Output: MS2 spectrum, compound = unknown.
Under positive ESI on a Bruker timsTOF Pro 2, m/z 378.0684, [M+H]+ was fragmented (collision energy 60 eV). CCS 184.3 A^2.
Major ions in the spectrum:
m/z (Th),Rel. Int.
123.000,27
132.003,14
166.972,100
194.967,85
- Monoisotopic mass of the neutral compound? 377.0601
- Note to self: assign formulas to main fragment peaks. 194.967 C9H4ClOS+, 166.972 C8H4ClS+, 132.003 C8H4S+
- Empirical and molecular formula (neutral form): C17H16ClN3O3S
- Total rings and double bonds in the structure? 11
- Write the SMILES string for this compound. COC1CC(c2nnc(C)o2)N(C(=O)c2sc3ccccc3c2Cl)C1
